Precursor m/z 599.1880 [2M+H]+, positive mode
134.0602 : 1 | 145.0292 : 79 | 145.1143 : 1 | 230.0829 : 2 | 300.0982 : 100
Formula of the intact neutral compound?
C15H13N3O4
Formula, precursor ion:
C30H27N6O8+
Key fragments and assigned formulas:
300.0982 C15H14N3O4+, 145.0292 C9H5O2+
Identified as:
4-(1-benzofuran-3-carbonyl)-3-(1,2,4-oxadiazol-3-yl)morpholine
2D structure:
O=C(c1coc2ccccc12)N1CCOCC1c1ncon1
Instrument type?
Bruker timsTOF Pro 2
Energy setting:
stepped 20/40/60 eV
Collision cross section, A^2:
226.3
